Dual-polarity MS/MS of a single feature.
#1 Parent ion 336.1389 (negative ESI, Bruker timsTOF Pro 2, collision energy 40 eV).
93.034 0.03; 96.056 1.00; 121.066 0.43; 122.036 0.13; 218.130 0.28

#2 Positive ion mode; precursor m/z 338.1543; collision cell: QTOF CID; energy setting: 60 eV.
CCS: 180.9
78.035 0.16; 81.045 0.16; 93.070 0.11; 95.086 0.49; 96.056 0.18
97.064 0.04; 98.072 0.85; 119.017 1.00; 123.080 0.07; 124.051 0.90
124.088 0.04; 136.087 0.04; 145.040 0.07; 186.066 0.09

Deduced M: 337.1462 from 336.1389 as [M-H]-; 337.1470 from 338.1543 as [M+H]+.
Based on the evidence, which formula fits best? C16H23N3O3S
Annotated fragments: from the [M-H]- precursor, 218.130 C12H16N3O-; 122.036 C5H4N3O-; 121.066 C8H9O-; 96.056 C4H6N3-
What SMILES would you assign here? Cc1cc(NC(=O)CC2=CCCCC2)n(C2CCS(=O)(=O)C2)n1
